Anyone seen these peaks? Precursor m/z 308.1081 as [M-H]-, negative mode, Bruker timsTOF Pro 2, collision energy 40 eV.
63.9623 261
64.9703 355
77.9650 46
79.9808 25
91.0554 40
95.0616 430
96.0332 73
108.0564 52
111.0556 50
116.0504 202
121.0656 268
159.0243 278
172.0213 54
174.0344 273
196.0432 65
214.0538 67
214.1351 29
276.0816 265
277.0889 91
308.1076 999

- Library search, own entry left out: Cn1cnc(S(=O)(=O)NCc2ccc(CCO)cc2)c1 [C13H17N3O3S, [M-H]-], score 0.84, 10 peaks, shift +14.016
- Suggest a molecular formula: C14H19N3O3S
- Main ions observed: 174.0344 C5H8N3O2S-; 95.0616 C5H7N2-; 64.9703 HO2S-
- Identify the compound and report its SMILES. Cc1cnn(C)c1S(=O)(=O)NCc1ccc(CCO)cc1
